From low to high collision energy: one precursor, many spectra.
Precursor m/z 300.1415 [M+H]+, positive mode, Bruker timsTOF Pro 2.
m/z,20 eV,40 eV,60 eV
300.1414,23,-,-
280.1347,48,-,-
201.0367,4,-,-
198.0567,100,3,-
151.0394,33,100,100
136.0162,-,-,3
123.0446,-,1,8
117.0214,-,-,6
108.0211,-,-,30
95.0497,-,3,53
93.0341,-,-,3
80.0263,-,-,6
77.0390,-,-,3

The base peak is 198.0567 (C9H9FNO3+) when the collision energy is low and 151.0394 (C8H7O3+) when it is high.
{"fragments": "280.1347 C15H19FNO3+, 198.0567 C9H9FNO3+, 151.0394 C8H7O3+", "formula": "C15H19F2NO3", "name": "2-(difluoromethoxy)-4-methoxy-N-[(1-methylcyclobutyl)methyl]benzamide", "smiles": "COc1ccc(C(=O)NCC2(C)CCC2)c(OC(F)F)c1"}
